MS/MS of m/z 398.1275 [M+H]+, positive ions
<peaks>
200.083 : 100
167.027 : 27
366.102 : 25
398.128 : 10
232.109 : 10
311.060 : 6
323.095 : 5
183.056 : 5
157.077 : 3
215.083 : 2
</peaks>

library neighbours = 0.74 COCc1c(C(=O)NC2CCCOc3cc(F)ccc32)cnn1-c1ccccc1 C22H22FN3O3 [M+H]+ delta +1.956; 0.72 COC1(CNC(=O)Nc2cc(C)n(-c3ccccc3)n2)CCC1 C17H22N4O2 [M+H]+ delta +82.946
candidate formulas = C14H26Cl2N5O2P (+0.3 ppm), C21H20ClN3O3 (+2.3 ppm), C12H21F5N3O4P (+3.1 ppm); 151 CHNOPSFCl formulas within 10 ppm
formula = C21H20ClN3O3
neutral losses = CH4O (methanol) to 366.102
smiles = COCc1c(C(=O)NC2CCOc3c(Cl)cccc32)cnn1-c1ccccc1
name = N-(8-chloro-3,4-dihydro-2H-1-benzopyran-4-yl)-5-(methoxymethyl)-1-phenyl-1H-pyrazole-4-carboxamide
instrument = Bruker timsTOF Pro 2
collision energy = 20 eV
ccs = 200.4
